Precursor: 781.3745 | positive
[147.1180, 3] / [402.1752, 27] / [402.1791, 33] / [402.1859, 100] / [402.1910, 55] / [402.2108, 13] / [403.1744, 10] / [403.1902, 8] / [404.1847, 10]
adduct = [2M+Na]+
formula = C19H29N3O3S
smiles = Cc1nc(SCC(=O)NC2CCN(C(=O)C3CCCCC3)CC2)oc1C
instrument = Bruker timsTOF Pro 2
collision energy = 40 eV
ccs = 280.0
